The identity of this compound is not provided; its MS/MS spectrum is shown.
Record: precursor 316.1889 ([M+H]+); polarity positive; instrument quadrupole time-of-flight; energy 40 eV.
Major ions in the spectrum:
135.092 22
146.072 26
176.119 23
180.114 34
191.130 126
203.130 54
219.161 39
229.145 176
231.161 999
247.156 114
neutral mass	315.1808
precursor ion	C15H22N7O+
fragments	247.156 C13H19N4O+; 231.161 C13H19N4+; 229.145 C13H17N4+; 203.130 C11H15N4+; 191.130 C10H15N4+
formula	C15H21N7O
rdbe	9
groups	alcohol, aniline nitrogen, piperidine, pyrrolidine, pyrimidine
name	rac-(3R,4R)-1-[6-(piperidin-1-yl)pyrimidin-4-yl]-4-(1H-1,2,3-triazol-1-yl)pyrrolidin-3-ol
smiles	n1ccn(C2CN(c3cc(N4CCCCC4)ncn3)CC2O)n1
